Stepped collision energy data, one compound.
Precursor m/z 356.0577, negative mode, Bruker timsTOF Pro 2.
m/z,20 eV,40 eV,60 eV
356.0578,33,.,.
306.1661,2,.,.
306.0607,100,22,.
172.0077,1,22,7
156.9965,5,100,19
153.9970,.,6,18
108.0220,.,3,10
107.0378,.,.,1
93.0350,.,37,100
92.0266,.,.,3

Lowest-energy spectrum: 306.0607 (C15H13FNO3S-) on top. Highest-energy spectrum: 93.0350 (C6H5O-) on top.
Ionization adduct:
[M-H]-
What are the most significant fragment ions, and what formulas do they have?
306.0607 C15H13FNO3S-, 172.0077 C6H6NO3S-, 156.9965 C6H5O3S-, 153.9970 C6H4NO2S-, 93.0350 C6H5O-
Which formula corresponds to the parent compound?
C16H14F3NO3S
Structure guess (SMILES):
c1(F)ccc2c(c1)CCC2NS(=O)(=O)c1ccccc1OC(F)F
